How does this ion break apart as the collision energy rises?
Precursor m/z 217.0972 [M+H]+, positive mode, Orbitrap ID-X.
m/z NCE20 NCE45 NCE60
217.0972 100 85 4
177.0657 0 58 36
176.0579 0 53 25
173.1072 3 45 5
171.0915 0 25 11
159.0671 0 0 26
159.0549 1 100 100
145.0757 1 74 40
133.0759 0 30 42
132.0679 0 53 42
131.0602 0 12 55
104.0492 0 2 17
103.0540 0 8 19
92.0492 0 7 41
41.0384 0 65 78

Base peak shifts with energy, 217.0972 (C12H13N2O2+) first, then 159.0549 (C9H7N2O+) at the top of the ramp.
1. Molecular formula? C12H12N2O2
2. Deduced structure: Cc1nc2cc(C(=O)O)ccc2n1C1CC1
